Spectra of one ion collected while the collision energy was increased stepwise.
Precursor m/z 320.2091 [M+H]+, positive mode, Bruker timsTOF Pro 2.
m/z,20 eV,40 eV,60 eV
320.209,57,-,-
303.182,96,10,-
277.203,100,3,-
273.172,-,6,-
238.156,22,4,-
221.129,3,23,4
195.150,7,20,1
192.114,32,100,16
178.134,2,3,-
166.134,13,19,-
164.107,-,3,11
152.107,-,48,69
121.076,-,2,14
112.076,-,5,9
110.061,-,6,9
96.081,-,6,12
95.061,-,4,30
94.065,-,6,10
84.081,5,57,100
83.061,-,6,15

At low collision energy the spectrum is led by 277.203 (C15H25N4O+); at high energy, 84.081 (C5H10N+) takes over.
{"formula": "C16H25N5O2", "smiles": "Cc1cnn(CC2CCCN2C(=O)C2CCCN(C(N)=O)C2)c1", "name": "3-{2-[(4-methyl-1H-pyrazol-1-yl)methyl]pyrrolidine-1-carbonyl}piperidine-1-carboxamide"}
